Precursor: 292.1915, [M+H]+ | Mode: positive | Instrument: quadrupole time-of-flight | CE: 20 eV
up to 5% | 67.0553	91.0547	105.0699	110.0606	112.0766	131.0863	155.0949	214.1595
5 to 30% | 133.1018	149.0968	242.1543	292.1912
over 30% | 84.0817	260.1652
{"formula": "C17H25NO3", "smiles": "COC1(CNC(=O)C(C)(O)C(C)c2ccccc2)CCC1", "name": "2-hydroxy-N-[(1-methoxycyclobutyl)methyl]-2-methyl-3-phenylbutanamide"}
